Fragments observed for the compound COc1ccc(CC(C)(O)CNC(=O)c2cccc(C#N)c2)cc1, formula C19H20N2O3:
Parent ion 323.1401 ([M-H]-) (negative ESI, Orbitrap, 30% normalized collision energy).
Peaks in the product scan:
strong (>30%): 201.0658
medium (5-30%): 98.0241 106.0417
weak (<5%): 70.0291 102.0344 186.0426 305.1307
